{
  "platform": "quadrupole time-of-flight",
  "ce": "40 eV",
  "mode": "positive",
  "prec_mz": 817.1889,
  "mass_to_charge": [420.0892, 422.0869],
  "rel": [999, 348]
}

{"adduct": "[2M+Na]+", "neutral_mass": "397.0993", "formula": "C21H17ClFN3O2"}
